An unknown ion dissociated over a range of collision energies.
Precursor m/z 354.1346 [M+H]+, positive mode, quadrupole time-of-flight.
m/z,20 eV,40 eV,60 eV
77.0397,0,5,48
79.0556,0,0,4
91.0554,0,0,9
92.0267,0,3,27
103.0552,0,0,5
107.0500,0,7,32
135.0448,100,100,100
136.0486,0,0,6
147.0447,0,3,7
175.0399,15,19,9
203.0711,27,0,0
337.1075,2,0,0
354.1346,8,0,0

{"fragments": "203.0711 C12H11O3+, 175.0399 C10H7O3+, 135.0448 C8H7O2+, 107.0500 C7H7O+, 92.0267 C6H4O+, 77.0397 C6H5+", "formula": "C20H19NO5", "smiles": "CCOC(=O)c1oc2ccccc2c1CNC(=O)c1ccc(OC)cc1"}
